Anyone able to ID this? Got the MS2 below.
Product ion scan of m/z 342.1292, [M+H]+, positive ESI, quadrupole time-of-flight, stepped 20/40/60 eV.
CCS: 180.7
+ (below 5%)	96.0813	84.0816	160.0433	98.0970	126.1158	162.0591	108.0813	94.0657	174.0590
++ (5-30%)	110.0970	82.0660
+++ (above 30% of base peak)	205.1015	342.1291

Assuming [M+H]+, what neutral mass results? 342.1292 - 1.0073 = 341.1219 Da.
Of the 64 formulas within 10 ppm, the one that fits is C15H20FN3O3S (+2.9 ppm, RDBE 7).
Observed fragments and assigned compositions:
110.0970 C7H12N+, loss of C8H9FN2O3S
96.0813 C6H10N+, loss of C9H11FN2O3S
82.0660 C5H8N+, loss of C10H13FN2O3S
Annotated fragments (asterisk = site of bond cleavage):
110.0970 *CC1CCN(C*)CC1
82.0660 *C1CCN(*)CC1
We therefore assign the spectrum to CS(=O)(=O)NCC1CCN(Cc2nc3ccc(F)cc3o2)CC1, a compound of formula C15H20FN3O3S.
